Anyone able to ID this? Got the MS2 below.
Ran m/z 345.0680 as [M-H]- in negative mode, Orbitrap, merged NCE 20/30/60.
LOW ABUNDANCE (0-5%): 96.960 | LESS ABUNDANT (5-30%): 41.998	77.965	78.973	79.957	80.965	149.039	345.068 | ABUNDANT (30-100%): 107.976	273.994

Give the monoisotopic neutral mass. 346.0754. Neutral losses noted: C4H9N (pyrrolidine) to 273.994. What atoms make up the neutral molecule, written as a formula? C14H19ClN2O4S. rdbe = 6. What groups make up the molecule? carboxylic acid; sulfonamide; benzene ring; pyrrolidine; aryl chloride. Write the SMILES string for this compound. O=C(O)C(CNS(=O)(=O)N1CCCC1)Cc1ccc(Cl)cc1.
